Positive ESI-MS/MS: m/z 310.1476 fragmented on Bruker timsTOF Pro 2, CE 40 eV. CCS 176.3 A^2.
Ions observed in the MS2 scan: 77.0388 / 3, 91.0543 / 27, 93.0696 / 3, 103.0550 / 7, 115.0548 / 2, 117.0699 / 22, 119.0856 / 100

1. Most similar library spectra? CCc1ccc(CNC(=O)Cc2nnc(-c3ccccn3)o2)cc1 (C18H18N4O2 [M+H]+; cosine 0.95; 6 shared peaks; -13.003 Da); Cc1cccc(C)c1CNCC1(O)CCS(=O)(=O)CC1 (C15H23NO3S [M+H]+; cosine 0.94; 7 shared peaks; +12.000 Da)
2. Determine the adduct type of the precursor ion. [M+H]+
3. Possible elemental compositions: C16H23NO3S (+1.5 ppm), C16H21ClFN3 (-1.6 ppm), C13H24FNO4S (-2.2 ppm), C9H20FN7O2S (+6.5 ppm), C13H25Cl2N3O (+9.2 ppm); 26 CHNOPSFCl formulas within 10 ppm
4. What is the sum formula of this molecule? C16H23NO3S
5. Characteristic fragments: 91.0543 = benzyl/tropylium, 77.0388 = phenyl
6. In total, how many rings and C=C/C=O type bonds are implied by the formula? 6
7. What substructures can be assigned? amide, sulfone, benzene ring
8. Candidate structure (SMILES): CCc1ccccc1CNC(=O)CS(=O)(=O)C1CCCC1
9. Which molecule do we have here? 2-(cyclopentanesulfonyl)-N-[(2-ethylphenyl)methyl]acetamide
